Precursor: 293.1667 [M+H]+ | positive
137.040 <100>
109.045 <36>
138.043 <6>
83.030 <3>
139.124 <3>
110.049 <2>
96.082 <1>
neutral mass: 292.1587
formula: C16H21FN2O2
fragments: 137.040 C8H6FO+; 109.045 C7H6F+
smiles: Cc1ccc(C(=O)N2CCCC(CC(N)=O)CC2)cc1F
instrument: Bruker timsTOF Pro 2
collision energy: 40 eV
ccs: 167.3
